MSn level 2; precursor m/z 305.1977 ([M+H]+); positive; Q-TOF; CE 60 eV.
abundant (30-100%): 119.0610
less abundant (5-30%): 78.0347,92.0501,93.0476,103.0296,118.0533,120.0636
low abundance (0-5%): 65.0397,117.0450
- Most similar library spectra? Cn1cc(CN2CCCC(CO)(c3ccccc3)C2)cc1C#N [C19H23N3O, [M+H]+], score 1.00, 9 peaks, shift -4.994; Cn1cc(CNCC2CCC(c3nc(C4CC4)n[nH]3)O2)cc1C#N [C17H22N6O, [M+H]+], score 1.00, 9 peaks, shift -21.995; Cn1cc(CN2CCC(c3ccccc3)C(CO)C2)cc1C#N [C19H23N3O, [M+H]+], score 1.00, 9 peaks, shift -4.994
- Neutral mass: 304.1899
- Which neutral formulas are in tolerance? C9H24N10S (-0.6 ppm), C16H24N4O2 (+1.6 ppm), C9H21FN10O (+6.7 ppm), C14H23F3N4 (+9.7 ppm); 12 CHNOPSFCl formulas within 10 ppm
- Composition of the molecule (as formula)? C16H24N4O2
- Detected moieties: amide; alcohol; tertiary amine; nitrile; piperidine
- Structure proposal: CN(C)C(=O)CC1(O)CCCN(Cc2cc(C#N)n(C)c2)C1
